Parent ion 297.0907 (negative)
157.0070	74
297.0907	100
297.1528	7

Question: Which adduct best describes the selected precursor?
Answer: [M-H]-
Question: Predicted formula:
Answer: C13H18N2O4S
Question: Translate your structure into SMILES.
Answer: O=C(O)C1CCC(CNS(=O)(=O)c2cccnc2)CC1
Question: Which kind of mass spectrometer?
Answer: Orbitrap ID-X
Question: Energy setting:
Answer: 20% (normalized)
